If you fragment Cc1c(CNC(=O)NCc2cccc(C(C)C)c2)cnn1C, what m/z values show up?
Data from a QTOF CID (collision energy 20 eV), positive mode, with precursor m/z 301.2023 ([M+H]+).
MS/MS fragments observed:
x=97.077 y=1.00 = C5H9N2+
x=109.076 y=0.63 = C6H9N2+
x=133.102 y=0.02 = C10H13+
x=152.082 y=0.15 = C7H10N3O+
x=301.203 y=0.76 = C17H25N4O+
